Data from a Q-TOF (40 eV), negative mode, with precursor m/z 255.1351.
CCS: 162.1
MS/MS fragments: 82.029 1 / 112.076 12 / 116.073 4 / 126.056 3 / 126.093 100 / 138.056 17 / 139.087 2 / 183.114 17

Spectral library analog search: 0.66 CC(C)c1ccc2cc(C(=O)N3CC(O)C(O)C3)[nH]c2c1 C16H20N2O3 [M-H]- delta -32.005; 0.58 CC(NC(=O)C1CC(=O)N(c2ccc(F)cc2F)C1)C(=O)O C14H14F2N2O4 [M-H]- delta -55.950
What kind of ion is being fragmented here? [M-H]-
Neutral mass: 256.1423
Suggest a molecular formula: C12H20N2O4
Which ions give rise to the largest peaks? 183.114 C9H15N2O2-, 138.056 C7H8NO2-, 126.093 C7H12NO-
Any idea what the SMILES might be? CCN(CCC(=O)O)C(=O)C1CCN(C)C(=O)C1
